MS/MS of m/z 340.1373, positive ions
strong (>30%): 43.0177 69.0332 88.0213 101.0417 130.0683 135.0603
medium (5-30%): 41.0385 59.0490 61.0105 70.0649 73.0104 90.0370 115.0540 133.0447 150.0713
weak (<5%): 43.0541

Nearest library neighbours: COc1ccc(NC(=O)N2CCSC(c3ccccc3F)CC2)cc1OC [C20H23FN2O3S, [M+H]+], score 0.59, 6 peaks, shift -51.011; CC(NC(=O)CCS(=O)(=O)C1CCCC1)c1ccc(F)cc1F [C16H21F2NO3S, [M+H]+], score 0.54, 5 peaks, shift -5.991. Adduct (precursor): [M+H]+. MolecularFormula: C17H22FNO3S. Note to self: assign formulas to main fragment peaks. 135.0603 C9H8F+; 130.0683 C6H12NS+; 115.0540 C9H7+; 101.0417 C5H9S+; 90.0370 C3H8NS+; 88.0213 C3H6NS+; 69.0332 C4H5O+; 43.0177 C2H3O+. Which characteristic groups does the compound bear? ester; amide; thioether; benzene ring; aryl fluoride. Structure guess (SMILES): CC(=O)OC(C)(C)C(=O)N1CCSC(c2ccccc2F)CC1. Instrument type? Orbitrap ID-X. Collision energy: NCE 60.
